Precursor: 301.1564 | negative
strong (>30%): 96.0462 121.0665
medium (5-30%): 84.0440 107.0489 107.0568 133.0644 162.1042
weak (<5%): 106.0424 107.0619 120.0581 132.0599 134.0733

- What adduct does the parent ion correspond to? [M-H]-
- Formulas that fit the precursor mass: C17H22N2O3 (+2.1 ppm), C15H27O4P (-3.4 ppm), C17H22F4 (-6.9 ppm); 21 CHNOPSFCl formulas within 10 ppm
- Which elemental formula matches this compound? C17H22N2O3
- Major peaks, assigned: 121.0665 C8H9O-, 107.0489 C7H7O-, 96.0462 C5H6NO-
- Structural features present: amide; lactam; benzene ring
- Tentative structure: Cc1cccc2c1OCC(NC(=O)CC1CCCC(=O)N1)C2
- Instrument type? Bruker timsTOF Pro 2
- Energy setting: 60 eV
- CCS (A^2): 180.6
